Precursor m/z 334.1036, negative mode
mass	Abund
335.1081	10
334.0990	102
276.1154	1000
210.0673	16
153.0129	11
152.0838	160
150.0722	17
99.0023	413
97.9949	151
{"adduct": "[M-H]-", "formula": "C16H18FN3O2S", "smiles": "CC(C(=O)Nc1nccs1)N1CCOC(c2ccc(F)cc2)C1", "instrument": "Bruker timsTOF Pro 2", "collision_energy": "40 eV", "ccs": "179.2"}
